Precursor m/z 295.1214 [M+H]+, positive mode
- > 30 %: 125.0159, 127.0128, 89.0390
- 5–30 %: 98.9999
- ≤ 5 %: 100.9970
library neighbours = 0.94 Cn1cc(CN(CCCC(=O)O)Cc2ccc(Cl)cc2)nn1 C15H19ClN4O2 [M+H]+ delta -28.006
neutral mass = 294.1135
candidate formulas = C10H16F2N4O4 (+0.6 ppm), C15H19ClN2O2 (+2.1 ppm), C8H16ClFN8O (+7.3 ppm); 33 CHNOPSFCl formulas within 10 ppm
formula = C15H19ClN2O2
fragments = 125.0159 C7H6Cl+; 89.0390 C7H5+
diagnostic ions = 125.0159 = chlorobenzyl
rdbe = 7
groups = amide; lactam; benzene ring; aryl chloride
smiles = CC(C)NC(=O)C1CC(=O)N(Cc2ccccc2Cl)C1
name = 1-[(2-chlorophenyl)methyl]-5-oxo-N-(propan-2-yl)pyrrolidine-3-carboxamide
instrument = Bruker timsTOF Pro 2
collision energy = 60 eV
ccs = 168.5
